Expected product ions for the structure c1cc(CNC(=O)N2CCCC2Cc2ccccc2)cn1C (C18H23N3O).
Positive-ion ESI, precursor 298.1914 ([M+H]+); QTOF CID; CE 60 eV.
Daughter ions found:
[67.0543, 4] "C5H7+"
[70.0651, 12] "C4H8N+"
[77.0386, 4] "C6H5+"
[78.0340, 6] "C5H4N+"
[91.0546, 86] "C7H7+"
[93.0580, 11] "C6H7N+"
[94.0656, 100] "C6H8N+"
[105.0700, 4] "C8H9+"
[115.0547, 13] "C9H7+"
[117.0703, 24] "C9H9+"
[128.0502, 10] "C9H6N+"
[128.0626, 8] "C10H8+"
[130.0782, 4] "C10H10+"
[143.0839, 4]
[170.0969, 21] "C12H12N+"
[188.1076, 14] "C12H14NO+"
CCS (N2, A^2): 168.7
